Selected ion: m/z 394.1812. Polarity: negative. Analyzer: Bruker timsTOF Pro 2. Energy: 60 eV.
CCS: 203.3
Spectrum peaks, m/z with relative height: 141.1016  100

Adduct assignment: [M+HCOO]-. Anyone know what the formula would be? C18H27N3O2S. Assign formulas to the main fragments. 141.1016 C7H13N2O-. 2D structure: NC(=O)CC1CCCN(C(=O)NCC2(c3cccs3)CCCC2)C1.
